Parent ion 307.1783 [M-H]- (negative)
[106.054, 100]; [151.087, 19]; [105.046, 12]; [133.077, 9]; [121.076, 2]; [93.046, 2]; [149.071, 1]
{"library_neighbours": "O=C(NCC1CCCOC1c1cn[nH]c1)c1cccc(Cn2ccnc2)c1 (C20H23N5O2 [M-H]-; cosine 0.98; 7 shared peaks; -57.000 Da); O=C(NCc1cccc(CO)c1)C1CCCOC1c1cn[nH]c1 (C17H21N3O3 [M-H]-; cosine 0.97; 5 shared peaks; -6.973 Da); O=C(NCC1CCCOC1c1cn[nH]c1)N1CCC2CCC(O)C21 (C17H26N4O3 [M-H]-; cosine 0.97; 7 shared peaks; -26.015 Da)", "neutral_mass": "308.1848", "formula": "C15H24N4O3", "smiles": "O=C(NCC1CCCOC1c1cn[nH]c1)N1CCCC1CO", "instrument": "Bruker timsTOF Pro 2", "collision_energy": "60 eV"}
